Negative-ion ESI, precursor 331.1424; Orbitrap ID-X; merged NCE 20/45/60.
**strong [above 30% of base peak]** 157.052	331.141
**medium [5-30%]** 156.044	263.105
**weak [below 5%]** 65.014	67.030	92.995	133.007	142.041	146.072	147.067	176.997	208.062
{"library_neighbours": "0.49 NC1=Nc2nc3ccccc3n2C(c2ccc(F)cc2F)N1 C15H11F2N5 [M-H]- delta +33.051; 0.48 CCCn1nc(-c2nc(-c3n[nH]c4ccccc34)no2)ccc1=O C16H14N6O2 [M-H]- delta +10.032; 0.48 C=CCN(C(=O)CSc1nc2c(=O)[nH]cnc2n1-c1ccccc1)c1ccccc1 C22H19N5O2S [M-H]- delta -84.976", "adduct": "[M-H]-", "neutral_mass": "332.1498", "formula": "C17H16N8", "fragments": "208.062 C11H6N5-, 157.052 C8H5N4-, 156.044 C8H4N4-", "rdbe": "14", "smiles": "c1cc(Nc2cc(C3CC3)[nH]n2)nc(Nc2ccc3nc[nH]c3c2)n1"}
